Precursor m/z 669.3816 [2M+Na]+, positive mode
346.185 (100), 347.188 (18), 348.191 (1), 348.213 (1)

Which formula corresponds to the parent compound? C15H25N5O3. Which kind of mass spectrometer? Bruker timsTOF Pro 2. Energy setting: 40 eV. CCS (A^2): 257.0.
